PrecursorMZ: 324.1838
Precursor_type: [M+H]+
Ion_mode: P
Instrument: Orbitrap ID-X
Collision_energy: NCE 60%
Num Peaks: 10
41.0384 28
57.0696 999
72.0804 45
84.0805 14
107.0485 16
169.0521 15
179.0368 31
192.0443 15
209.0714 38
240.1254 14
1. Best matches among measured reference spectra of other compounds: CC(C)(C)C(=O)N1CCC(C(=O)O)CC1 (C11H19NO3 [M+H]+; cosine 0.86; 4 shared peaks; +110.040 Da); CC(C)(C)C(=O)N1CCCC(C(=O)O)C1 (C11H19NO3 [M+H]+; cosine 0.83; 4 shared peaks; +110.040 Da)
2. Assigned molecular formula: C17H26ClN3O
3. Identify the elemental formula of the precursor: C17H27ClN3O+
4. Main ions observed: 179.0368 C9H8ClN2+, 72.0804 C4H10N+, 57.0696 C4H9+
5. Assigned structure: c1ccc(Cl)c(N2CCN(CC)CC2)c1NC(=O)C(C)(C)C
